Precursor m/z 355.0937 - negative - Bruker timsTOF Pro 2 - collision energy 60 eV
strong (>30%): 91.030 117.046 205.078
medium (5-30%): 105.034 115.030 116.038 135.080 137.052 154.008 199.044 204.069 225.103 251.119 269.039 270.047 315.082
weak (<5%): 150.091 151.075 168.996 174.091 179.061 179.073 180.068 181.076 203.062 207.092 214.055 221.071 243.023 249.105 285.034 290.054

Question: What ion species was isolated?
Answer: [M-H]-
Question: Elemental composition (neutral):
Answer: C16H18F2N2O3S
Question: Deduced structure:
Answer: CCOCc1cccc(S(=O)(=O)Nc2cccc(C(C)(F)F)n2)c1
